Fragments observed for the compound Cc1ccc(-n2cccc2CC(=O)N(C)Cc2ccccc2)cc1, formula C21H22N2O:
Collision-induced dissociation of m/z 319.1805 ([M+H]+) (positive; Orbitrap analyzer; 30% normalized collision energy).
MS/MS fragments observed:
Strong (30-100%): m/z 260.144, 170.097 [C12H12N+], 91.054 [C7H7+]
Medium (5-30%): m/z 122.096 [C8H12N+], 246.128, 197.084 [C13H11NO+], 288.139 [C20H18NO+]
Weak (0-5%): m/z 198.092 [C13H12NO+], 319.181 [C21H23N2O+], 182.097 [C13H12N+], 168.081 [C12H10N+], 120.081 [C8H10N+]
